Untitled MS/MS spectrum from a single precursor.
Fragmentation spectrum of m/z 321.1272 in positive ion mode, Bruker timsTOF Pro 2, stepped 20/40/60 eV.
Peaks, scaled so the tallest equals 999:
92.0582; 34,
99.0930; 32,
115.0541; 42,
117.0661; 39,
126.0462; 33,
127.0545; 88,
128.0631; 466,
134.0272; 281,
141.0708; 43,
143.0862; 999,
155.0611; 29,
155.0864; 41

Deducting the [M+H]+ adduct from the precursor gives 321.1272 - 1.0073 = 320.1199 Da.
Elemental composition C16H20N2O3S (+1.4 ppm, RDBE 8), picked from 55 formulas within 10 ppm.
Identify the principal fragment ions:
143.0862 C11H11+, loss of C5H10N2O3S
141.0708 C11H9+, loss of C5H12N2O3S
134.0272 C4H8NO2S+, loss of C12H13NO
128.0631 C10H8+, loss of C6H13N2O3S
127.0545 C10H7+, loss of C6H14N2O3S
Give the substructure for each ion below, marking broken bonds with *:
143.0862 *C1C2CCc3ccccc3C12
141.0708 *C1C2CCc3ccccc3C12
134.0272 *CN1CCCS1(=O)=O
128.0631 *C1CCc2ccccc2C1*
Hence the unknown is O=C(CN1CCCS1(=O)=O)NC1C2CCc3ccccc3C21, corresponding to C16H20N2O3S.
Note: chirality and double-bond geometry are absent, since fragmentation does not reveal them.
